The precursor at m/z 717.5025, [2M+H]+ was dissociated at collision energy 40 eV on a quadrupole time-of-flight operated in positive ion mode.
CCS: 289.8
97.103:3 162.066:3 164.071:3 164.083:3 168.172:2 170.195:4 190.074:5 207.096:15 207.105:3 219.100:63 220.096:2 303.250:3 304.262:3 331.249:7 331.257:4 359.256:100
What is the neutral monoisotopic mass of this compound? 358.2481. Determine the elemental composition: C19H30N6O. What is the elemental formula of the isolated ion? C38H61N12O2+. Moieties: amide; pyrrolidine; pyrazole. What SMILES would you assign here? Cc1c(C(=O)N2CCC(CC(C)(C)C)C2(C)C)nnn1-c1cnn(C)c1.
